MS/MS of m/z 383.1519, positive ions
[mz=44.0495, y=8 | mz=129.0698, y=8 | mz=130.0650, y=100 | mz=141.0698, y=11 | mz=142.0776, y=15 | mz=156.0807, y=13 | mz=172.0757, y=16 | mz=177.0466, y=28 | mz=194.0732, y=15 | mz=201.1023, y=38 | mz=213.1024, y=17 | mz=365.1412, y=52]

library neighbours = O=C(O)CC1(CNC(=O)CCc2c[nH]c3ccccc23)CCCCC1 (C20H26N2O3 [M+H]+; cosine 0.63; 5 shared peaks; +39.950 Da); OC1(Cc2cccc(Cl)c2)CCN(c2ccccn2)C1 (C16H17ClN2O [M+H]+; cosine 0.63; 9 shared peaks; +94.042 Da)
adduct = [M+H]+
neutral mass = 382.1448
candidate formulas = C22H23ClN2O2 (-0.5 ppm), C14H27ClN4O4S (+1.2 ppm), C18H21F3N4S (+1.9 ppm), C17H23ClF4N2O (+2.9 ppm), C23H18N4O2 (+4.3 ppm); 58 CHNOPSFCl formulas within 5 ppm
formula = C22H23ClN2O2
name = 1-[4-(4-chlorophenyl)-4-hydroxypiperidin-1-yl]-3-(1H-indol-3-yl)propan-1-one
smiles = C1CN(C(=O)CCc2c[nH]c3ccccc23)CCC1(O)c1ccc(Cl)cc1
instrument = Orbitrap ID-X, MSn scans merged into one pseudo-MS2
collision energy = NCE 15/20/40/60 merged
